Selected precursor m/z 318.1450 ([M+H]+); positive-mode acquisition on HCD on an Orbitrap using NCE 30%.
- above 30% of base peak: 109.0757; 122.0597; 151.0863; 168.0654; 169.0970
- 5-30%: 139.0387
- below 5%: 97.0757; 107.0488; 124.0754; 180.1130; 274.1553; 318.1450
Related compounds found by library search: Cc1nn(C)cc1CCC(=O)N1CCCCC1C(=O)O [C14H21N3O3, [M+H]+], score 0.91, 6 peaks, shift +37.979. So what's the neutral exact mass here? 317.1376. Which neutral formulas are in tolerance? C16H19N3O4 (+0.5 ppm), C16H25ClFNS (-1.0 ppm), C11H22F3N3O2S (-2.4 ppm), C9H16F5N7 (-3.2 ppm), C11H19F4N3O3 (+4.6 ppm); 21 CHNOPSFCl formulas within 5 ppm. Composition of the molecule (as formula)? C16H19N3O4. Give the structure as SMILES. Cc1nn(C)cc1CCC(=O)N1CCc2occc2C1C(=O)O.
